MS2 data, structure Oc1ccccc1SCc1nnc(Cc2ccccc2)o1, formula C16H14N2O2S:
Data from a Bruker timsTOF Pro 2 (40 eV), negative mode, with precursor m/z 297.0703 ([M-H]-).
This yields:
125.0062 ; intensité 999 / 123.9986 ; intensité 665 / 108.0043 ; intensité 98
93.0345 ; intensité 81
